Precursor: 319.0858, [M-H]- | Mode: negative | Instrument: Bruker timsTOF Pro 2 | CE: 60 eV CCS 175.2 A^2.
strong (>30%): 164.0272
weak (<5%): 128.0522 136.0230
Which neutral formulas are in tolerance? C16H17ClN2O3 (+1.0 ppm), C15H22Cl2O3 (-4.8 ppm), C9H22ClN2O6P (+8.4 ppm), C10H15F2N6O2P (-9.8 ppm), C11H13N8O2P (+9.9 ppm); 76 CHNOPSFCl formulas within 10 ppm. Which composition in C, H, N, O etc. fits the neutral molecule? C16H17ClN2O3. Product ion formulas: 164.0272 C9H7ClN-. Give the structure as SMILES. Cn1c(C(=O)N2CCC(C)(C(=O)O)C2)c(Cl)c2ccccc21. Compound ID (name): 1-(3-chloro-1-methyl-1H-indole-2-carbonyl)-3-methylpyrrolidine-3-carboxylic acid.
